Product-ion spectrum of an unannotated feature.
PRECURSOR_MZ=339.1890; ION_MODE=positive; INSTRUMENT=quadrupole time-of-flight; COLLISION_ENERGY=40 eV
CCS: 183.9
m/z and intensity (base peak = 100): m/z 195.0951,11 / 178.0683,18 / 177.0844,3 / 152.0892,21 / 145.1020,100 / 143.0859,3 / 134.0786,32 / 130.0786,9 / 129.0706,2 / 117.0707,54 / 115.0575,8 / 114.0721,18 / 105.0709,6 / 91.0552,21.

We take [M+H]+, so the intact neutral weighs 339.1890 - 1.0073 = 338.1817 Da.
Filtering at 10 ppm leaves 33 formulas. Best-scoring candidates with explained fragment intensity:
C13H22N8O3 +0.7 ppm, 91%
C18H27FN2OS -3.2 ppm, 100%
C18H24F2N2O2 +3.4 ppm, 100%
C21H23FN2O +6.7 ppm, 90%
Tied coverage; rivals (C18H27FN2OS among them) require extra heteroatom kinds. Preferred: C18H24F2N2O2, +3.4 ppm, RDBE 7.
Explained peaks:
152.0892 C6H12F2NO+, loss of C12H13NO
134.0786 C6H10F2N+, loss of C12H15NO2
117.0707 C6H10FO+, loss of C12H15FN2O
114.0721 C6H9FN+, loss of C12H16FNO2
91.0552 C4H8FO+, loss of C14H17FN2O
Parts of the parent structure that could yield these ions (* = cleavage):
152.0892 *N1CCC(O)(C(F)F)CC1
134.0786 *N1CCC(*)(C(F)F)CC1
Verdict: N-[1-(3-cyclopropylphenyl)ethyl]-4-(difluoromethyl)-4-hydroxypiperidine-1-carboxamide, formula C18H24F2N2O2, SMILES C1CC(O)(C(F)F)CCN1C(=O)NC(C)c1cccc(C2CC2)c1.
